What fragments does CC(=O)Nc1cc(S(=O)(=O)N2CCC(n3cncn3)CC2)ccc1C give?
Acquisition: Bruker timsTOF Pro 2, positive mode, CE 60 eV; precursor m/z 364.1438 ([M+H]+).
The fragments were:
s, above 30% of base peak	77.0399 [C6H5+] / 79.0554 / 106.0660 [C7H8N+] / 107.0499 / 148.0765 [C9H10NO+]
m, 5-30%	82.0666 [C5H8N+] / 103.0553 / 120.0813 [C8H10N+]
